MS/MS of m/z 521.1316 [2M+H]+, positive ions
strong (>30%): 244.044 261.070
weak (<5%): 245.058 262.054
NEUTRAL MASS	260.0619
FORMULA	C13H12N2O2S
GROUPS	amide; benzene ring; thiophene
SMILES	NC(=O)c1cccc(CNC(=O)c2cccs2)c1
INSTRUMENT	Bruker timsTOF Pro 2
COLLISION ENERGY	20 eV
CCS	220.1
